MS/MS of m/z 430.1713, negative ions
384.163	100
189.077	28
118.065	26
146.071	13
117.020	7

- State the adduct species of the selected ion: [M+HCOO]-
- Neutral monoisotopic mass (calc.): 385.1714
- Chemical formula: C20H21F2N5O
- double_bond_equivalents: 12
- Functional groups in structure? amide; aniline nitrogen; benzene ring; pyrrolidine; aryl fluoride
- Write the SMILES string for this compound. CCn1nnc2cc(C(=O)NCC3CCN(c4ccc(F)c(F)c4)C3)ccc21
- Instrument: Bruker timsTOF Pro 2
- Collision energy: 40 eV
- Collision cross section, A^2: 209.1
